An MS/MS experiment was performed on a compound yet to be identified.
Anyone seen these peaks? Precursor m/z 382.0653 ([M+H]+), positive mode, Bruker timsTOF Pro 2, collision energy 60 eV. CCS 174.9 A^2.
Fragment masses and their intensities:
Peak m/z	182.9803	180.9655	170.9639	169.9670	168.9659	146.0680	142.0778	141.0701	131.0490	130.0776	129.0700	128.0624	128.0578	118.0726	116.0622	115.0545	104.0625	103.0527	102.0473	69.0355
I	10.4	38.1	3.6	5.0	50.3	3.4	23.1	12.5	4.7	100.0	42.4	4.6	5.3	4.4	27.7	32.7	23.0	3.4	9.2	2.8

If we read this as [M+H]+, the neutral should be 382.0653 - 1.0073 = 381.0580 Da.
Elemental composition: C17H20BrNO4, +1.2 ppm, RDBE 8.
Proposed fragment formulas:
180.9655 C8H6Br+, loss of C9H15NO4
168.9659 C7H6Br+, loss of C10H15NO4
142.0778 C11H10+, loss of C6H11BrNO4
130.0776 C10H10+, loss of C7H11BrNO4
129.0700 C10H9+, loss of C7H12BrNO4
The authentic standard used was 1-[4-(3-bromophenyl)oxane-4-carbonyl]pyrrolidine-3-carboxylic acid, C17H20BrNO4, SMILES O=C(O)C1CCN(C(=O)C2(c3cccc(Br)c3)CCOCC2)C1.
FYI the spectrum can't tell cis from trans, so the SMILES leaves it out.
